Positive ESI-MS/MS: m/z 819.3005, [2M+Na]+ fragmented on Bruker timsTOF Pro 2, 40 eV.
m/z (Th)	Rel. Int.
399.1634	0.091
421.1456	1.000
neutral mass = 398.1554
formula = C21H20F2N4O2
rdbe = 13
